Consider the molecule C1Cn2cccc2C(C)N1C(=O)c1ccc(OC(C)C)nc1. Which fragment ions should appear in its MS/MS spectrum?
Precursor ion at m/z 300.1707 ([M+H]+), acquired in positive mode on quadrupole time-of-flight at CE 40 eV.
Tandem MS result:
94.029(8),
94.065(11),
120.081(8),
121.078(4),
122.024(100),
124.040(6),
135.092(41),
137.108(6),
165.067(50),
226.075(3)
